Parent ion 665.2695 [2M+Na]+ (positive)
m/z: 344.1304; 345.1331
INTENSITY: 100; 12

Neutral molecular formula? C17H23NO3S. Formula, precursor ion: C34H46N2NaO6S2+. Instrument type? Bruker timsTOF Pro 2. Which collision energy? 40 eV. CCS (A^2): 250.6.
